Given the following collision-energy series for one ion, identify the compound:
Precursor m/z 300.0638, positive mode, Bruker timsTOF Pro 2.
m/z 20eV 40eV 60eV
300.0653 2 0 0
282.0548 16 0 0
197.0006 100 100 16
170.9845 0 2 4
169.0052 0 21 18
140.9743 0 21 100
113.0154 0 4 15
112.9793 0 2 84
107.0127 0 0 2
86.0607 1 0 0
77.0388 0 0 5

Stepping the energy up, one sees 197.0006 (C9H6ClO3+) lose its lead to 140.9743 (C6H2ClO2+).
1. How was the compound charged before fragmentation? [M+H]+
2. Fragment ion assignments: 282.0548 C13H13ClNO4+; 197.0006 C9H6ClO3+; 169.0052 C8H6ClO2+; 140.9743 C6H2ClO2+; 113.0154 C6H6Cl+; 112.9793 C5H2ClO+
3. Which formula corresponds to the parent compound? C13H14ClNO5
4. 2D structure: CC(CNC(=O)c1cc(Cl)c2c(c1)OCCO2)C(=O)O
5. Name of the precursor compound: 3-[(8-chloro-2,3-dihydro-1,4-benzodioxin-6-yl)formamido]-2-methylpropanoic acid
